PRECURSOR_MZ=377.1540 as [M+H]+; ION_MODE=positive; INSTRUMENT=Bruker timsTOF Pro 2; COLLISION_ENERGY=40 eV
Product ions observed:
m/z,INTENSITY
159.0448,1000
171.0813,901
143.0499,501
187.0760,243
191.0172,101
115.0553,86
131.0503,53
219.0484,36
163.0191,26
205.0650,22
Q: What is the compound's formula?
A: C19H24N2O4S
Q: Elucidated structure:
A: CCOc1ccc(S(=O)(=O)NC2CCN(C(C)C)C2=O)c2ccccc12
